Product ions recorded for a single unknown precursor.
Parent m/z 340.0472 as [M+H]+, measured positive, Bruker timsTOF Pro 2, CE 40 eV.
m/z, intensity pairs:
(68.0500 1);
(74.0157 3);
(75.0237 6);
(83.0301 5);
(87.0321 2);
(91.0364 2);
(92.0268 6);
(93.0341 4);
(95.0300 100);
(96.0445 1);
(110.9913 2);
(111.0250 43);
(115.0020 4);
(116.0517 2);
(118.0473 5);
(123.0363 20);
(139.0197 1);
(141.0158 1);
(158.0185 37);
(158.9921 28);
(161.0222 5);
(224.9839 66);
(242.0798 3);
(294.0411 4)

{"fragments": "294.0411 C11H11F3NO3S+; 224.9839 C7H4F3O3S+; 123.0363 C3H9NO2S+", "neutral_losses": "CH2O2 (formic acid (or H2O + CO)) to 294.0411", "formula": "C12H12F3NO5S", "rdbe": "6", "smiles": "O=C(O)C1CCN(S(=O)(=O)c2ccccc2OC(F)(F)F)C1"}
